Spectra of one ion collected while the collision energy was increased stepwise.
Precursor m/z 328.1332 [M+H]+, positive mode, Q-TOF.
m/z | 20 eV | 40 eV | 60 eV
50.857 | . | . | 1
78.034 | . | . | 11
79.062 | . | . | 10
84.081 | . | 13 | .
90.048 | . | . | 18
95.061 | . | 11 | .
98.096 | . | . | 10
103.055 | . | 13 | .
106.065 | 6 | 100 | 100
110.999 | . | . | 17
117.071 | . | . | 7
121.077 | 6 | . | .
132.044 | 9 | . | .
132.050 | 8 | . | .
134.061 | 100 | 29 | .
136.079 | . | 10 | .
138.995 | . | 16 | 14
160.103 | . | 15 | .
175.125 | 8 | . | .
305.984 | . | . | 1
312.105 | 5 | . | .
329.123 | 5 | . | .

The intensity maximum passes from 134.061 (C8H8NO+) at low energy to 106.065 (C7H8N+) at high energy.
Fragments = 136.079 C5H14NOS+, 134.061 C8H8NO+, 106.065 C7H8N+, 103.055 C8H7+, 98.096 C6H12N+, 84.081 C5H10N+, 78.034 C5H4N+
Formula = C14H21N3O4S
Smiles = CC1CN(S(=O)(=O)NCc2ccc(C(N)=O)cc2)CC(C)O1
